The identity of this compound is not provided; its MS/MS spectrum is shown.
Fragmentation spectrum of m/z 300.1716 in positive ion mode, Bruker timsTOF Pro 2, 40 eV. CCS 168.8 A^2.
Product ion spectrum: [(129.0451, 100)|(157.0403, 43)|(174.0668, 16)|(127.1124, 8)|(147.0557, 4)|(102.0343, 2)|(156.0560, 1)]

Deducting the [M+H]+ adduct from the precursor gives 300.1716 - 1.0073 = 299.1643 Da.
How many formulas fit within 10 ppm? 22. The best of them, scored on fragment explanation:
C8H23FN7O2P +2.8 ppm, 39%
C17H21N3O2 +3.2 ppm, 100%
C12H22ClN7 +6.0 ppm, 36%
C10H26FN5S2 +9.9 ppm, 24%
C17H21N3O2 accounts for the largest share of fragment intensity and is selected (+3.2 ppm, RDBE 9).
Candidate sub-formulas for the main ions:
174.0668 C9H8N3O+, loss of C8H14O
157.0403 C9H5N2O+, loss of C8H17NO
129.0451 C8H5N2+, loss of C9H17NO2
127.1124 C8H15O+, loss of C9H7N3O
Suggested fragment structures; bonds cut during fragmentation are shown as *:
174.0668 *NC(=O)c1nccc2cccnc12
157.0403 *C(=O)c1nccc2cccnc12
129.0451 *c1nccc2cccnc12
127.1124 *C(C)(C)C1CCCCO1
Verdict: CC(C)(NC(=O)c1nccc2cccnc12)C1CCCCO1 (formula C17H21N3O2).
